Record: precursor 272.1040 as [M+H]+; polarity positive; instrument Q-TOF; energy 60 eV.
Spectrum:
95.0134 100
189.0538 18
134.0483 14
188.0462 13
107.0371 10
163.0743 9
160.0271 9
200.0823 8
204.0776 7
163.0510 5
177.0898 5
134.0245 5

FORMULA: C14H13N3O3
SMILES: CN(C)c1nc2cc(NC(=O)c3ccoc3)ccc2o1
